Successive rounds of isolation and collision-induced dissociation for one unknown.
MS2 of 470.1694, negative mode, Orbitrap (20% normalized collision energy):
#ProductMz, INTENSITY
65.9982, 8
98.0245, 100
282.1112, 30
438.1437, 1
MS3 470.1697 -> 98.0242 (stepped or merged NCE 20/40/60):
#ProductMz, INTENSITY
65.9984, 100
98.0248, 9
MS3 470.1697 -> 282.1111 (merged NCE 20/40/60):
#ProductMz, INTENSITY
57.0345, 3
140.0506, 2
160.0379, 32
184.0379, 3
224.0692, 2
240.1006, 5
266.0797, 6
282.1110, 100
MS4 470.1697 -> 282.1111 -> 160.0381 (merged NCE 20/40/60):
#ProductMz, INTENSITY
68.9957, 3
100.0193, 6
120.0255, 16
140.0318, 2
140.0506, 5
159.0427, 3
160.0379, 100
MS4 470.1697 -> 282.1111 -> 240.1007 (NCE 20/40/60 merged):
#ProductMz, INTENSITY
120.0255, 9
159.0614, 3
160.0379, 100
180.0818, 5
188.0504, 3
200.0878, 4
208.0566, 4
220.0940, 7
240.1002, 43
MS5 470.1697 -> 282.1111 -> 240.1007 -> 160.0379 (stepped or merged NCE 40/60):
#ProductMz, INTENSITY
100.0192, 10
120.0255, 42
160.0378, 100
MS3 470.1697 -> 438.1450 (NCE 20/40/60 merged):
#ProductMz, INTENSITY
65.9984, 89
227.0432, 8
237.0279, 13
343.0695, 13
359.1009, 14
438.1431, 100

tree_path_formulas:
C25H23F3N3O3- -(C21H19F3N2O)-> C4H4NO2-
C25H23F3N3O3- -(C10H8N2O2)-> C15H15F3NO- -(C8H10O)-> C7H5F3N-
C25H23F3N3O3- -(C10H8N2O2)-> C15H15F3NO- -(C2H2O)-> C13H13F3N- -(C6H8)-> C7H5F3N-
C25H23F3N3O3- -(CH4O)-> C24H19F3N3O2-
Adduct	[M-H]-
Formula	C25H24F3N3O3
Class	Organoheterocyclic compounds > Quinolines and derivatives > Phenylquinolines
Smiles	COC(=O)C1=C(N)N(c2cccc(C(F)(F)F)c2)C2=C(C(=O)CC(C)(C)C2)C1c1cccnc1
